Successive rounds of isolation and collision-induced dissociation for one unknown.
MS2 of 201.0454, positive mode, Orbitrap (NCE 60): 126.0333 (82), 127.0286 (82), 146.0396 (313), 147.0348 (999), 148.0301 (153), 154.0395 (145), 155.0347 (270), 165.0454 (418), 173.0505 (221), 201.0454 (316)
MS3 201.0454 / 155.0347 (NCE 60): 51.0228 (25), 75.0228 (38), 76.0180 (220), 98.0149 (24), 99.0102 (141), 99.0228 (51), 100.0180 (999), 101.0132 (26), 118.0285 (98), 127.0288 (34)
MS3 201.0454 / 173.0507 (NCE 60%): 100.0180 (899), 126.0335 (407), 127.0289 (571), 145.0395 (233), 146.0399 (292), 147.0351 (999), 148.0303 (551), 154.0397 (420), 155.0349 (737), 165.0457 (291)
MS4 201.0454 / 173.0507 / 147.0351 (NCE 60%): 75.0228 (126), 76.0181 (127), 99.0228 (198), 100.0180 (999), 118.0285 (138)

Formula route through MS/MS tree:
C11H6FN2O+, minus CO gives C10H6FN2+, minus C2H2 gives C8H4FN2+
Q: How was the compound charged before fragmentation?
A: [M+H-H2O]+
Q: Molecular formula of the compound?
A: C11H7FN2O2
Q: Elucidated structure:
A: O=C(O)c1c(F)cccc1-c1ncccn1
